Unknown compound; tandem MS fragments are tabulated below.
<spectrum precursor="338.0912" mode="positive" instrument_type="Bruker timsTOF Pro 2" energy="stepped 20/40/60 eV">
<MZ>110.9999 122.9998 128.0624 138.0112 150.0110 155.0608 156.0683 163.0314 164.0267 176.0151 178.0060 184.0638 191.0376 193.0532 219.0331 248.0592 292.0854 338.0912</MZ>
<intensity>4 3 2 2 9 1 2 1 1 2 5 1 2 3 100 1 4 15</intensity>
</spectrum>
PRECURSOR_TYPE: [M+H]+. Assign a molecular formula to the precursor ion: C15H17ClN3O4+. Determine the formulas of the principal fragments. 292.0854 C14H15ClN3O2+; 219.0331 C11H8ClN2O+; 110.9999 C6H4Cl+. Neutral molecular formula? C15H16ClN3O4. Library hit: (2S)-4-{[1-(4-chlorophenyl)-3-methyl-1H-pyrazol-4-yl]formamido}-2-hydroxybutanoic acid. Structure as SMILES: Cc1nn(-c2ccc(Cl)cc2)cc1C(=O)NCCC(O)C(=O)O.
